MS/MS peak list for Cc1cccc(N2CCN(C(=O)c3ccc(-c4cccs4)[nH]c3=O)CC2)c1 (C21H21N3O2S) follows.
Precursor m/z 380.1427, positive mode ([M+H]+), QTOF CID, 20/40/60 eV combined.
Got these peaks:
strong (>30%): 204.012
medium (5-30%): 120.009 121.011 148.022 177.140 206.010 380.144
weak (<5%): 104.050 133.012 134.097 176.017 247.054
